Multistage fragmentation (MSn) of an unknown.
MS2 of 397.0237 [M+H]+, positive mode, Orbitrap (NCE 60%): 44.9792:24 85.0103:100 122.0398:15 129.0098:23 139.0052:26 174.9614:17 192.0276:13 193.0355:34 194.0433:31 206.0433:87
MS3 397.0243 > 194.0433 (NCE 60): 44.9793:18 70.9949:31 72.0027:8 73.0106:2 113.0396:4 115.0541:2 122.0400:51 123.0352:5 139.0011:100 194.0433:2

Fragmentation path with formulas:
C17H15ClFN2O2S2+ -(C7H6ClNO2S)-> C10H9FNS+
What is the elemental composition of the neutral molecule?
C17H14ClFN2O2S2
Output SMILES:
O=S(=O)(NCCc1csc(-c2ccc(F)cc2)n1)c1cccc(Cl)c1
